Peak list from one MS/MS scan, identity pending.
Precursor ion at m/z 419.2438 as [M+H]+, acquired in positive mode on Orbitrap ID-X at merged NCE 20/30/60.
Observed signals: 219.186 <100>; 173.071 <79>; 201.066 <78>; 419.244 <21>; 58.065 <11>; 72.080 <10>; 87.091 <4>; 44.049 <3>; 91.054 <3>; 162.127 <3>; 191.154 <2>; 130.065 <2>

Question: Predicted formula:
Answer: C25H30N4O2
Question: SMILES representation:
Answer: O=C(CCc1nc2ccccc2c(=O)[nH]1)N1CCCN(CCCc2ccccc2)CC1
